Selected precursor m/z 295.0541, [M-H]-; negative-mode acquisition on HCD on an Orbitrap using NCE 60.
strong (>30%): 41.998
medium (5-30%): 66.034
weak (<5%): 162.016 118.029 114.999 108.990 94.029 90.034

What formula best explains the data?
C10H11F3N2O5
Any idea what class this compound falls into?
Nucleosides, nucleotides, and analogues > Pyrimidine nucleosides > Pyrimidine 2-deoxyribonucleosides
2D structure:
O=c1[nH]c(=O)c(C(F)(F)F)cn1C1CC(O)C(CO)O1
Which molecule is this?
Trifluridine
